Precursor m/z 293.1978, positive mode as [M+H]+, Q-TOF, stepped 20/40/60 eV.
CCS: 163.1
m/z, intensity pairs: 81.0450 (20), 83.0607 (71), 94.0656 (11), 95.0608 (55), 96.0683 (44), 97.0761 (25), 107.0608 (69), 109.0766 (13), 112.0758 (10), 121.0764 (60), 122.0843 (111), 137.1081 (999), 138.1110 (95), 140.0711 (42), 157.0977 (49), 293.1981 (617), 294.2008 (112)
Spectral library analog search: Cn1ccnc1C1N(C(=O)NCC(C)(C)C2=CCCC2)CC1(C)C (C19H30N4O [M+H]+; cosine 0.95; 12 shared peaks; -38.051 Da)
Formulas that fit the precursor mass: C15H24N4O2 (+2.0 ppm), C15H32OS2 (+3.6 ppm), C14H28O6 (+6.6 ppm), C8H21FN10O (+7.3 ppm), C12H28N4O2S (-9.5 ppm); 10 CHNOPSFCl formulas within 10 ppm
Suggest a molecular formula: C15H24N4O2
Can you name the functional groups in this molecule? amide; lactam; imidazole
Report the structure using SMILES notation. CC(C)C(NC(=O)C1CCN(C)C(=O)C1)c1nccn1C
